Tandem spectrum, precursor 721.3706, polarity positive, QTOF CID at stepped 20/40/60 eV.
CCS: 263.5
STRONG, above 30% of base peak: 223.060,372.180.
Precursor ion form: [2M+Na]+. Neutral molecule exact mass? 349.1903. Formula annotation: C20H23N5O. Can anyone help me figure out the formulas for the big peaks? 372.180 C20H23N5NaO+; 223.060 C10H8N4NaO+. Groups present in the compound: urea, benzene ring, pyridine, pyrazole. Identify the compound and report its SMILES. Cc1ccc(C(C)N(C)C(=O)Nc2ccn(Cc3ccccn3)n2)cc1. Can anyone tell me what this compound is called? 1-methyl-1-[1-(4-methylphenyl)ethyl]-3-{1-[(pyridin-2-yl)methyl]-1H-pyrazol-3-yl}urea.
